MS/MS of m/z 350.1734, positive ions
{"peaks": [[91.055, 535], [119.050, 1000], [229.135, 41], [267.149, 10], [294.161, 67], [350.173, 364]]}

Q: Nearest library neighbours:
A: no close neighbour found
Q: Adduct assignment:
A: [M+H]+
Q: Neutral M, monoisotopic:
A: 349.1651
Q: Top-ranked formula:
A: C18H19N7O
Q: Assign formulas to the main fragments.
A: 229.135 C14H17N2O+; 119.050 C8H7O+; 91.055 C7H7+
Q: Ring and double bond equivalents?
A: 13
Q: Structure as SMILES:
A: Cc1ccccc1C(=O)N1CC2CC(Nc3ccc4nnnn4n3)C2C1
Q: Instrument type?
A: Bruker timsTOF Pro 2
Q: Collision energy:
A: stepped 20/40/60 eV
Q: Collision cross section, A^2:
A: 179.3
